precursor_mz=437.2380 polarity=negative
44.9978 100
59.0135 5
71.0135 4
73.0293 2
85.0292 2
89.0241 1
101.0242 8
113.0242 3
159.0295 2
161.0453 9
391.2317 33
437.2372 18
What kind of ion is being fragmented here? [M+HCOO]-. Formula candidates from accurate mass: C16H28N10O2 (+0.3 ppm), C19H35F2N2O2P (-1.6 ppm), C11H31F3N10S (-2.0 ppm), C21H30F2N4O (+2.6 ppm), C19H36O8 (-3.1 ppm); 21 CHNOPSFCl formulas within 5 ppm. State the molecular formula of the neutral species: C19H36O8. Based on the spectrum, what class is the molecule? Terpene glycosides. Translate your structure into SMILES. CC(O)CCC1C(COC2OC(CO)C(O)C(O)C2O)CC(O)CC1(C)C. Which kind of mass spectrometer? Orbitrap ID-X. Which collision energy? merged NCE 20/30/60.
